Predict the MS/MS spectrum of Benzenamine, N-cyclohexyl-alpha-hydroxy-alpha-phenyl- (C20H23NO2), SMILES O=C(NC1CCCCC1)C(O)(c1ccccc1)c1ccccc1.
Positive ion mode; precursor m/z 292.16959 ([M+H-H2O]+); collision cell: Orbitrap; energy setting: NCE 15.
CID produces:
	98.09654 <60>
	167.08588 <6>
	182.09689 <6>
	210.09184 <3>
	264.17517 <100>
	292.17041 <14>
